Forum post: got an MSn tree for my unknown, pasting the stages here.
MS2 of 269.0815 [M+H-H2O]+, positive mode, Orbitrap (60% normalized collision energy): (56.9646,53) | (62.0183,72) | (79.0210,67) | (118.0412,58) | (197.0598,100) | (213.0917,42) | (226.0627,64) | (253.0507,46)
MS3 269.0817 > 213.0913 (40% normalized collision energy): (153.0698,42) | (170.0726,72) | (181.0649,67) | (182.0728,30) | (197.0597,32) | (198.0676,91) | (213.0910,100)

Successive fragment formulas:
C16H13O4+ -(C2O2)-> C14H13O2+
Q: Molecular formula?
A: C16H14O5
Q: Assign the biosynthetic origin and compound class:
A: Shikimates and Phenylpropanoids; Flavonoids; Flavanones
Q: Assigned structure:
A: COc1ccc(C2CC(=O)c3c(O)cc(O)cc3O2)cc1
Q: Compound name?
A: Isosakuranetin
